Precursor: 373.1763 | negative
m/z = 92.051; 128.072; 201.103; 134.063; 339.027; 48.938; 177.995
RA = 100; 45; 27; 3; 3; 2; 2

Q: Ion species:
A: [M-H]-
Q: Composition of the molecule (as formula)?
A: C20H26N2O5
Q: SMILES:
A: CC1CC(C(=O)Nc2ccc(C(=O)N3CCC(C(=O)O)CC3)cc2)CCO1
Q: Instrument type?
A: Bruker timsTOF Pro 2
Q: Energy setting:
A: 60 eV
Q: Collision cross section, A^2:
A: 225.7
